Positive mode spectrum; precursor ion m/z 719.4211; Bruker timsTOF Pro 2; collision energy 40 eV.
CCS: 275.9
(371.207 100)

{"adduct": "[2M+Na]+", "formula": "C18H28N4O3"}
